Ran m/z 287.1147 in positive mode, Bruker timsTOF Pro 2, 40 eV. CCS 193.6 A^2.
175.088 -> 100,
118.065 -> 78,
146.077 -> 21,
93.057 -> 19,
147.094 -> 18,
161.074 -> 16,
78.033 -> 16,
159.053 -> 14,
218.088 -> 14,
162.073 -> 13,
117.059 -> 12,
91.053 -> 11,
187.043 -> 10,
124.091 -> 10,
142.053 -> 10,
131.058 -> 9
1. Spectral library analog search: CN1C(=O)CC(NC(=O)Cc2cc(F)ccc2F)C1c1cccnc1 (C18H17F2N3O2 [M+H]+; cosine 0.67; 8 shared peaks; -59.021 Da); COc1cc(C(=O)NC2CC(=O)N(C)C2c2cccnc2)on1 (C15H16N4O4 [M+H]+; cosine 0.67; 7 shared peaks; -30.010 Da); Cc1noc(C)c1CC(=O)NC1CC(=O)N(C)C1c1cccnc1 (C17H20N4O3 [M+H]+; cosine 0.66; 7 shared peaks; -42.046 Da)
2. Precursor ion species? [M+H]+
3. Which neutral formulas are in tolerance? C9H17F3N4OS (-0.3 ppm), C11H21ClF2N2S (-2.7 ppm), C14H14N4O3 (+2.9 ppm), C9H20FN2O5P (-6.9 ppm); 34 CHNOPSFCl formulas within 10 ppm
4. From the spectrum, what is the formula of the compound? C14H14N4O3
5. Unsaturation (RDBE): 10
6. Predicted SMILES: CN1C(=O)CC(NC(=O)c2ccon2)C1c1cccnc1
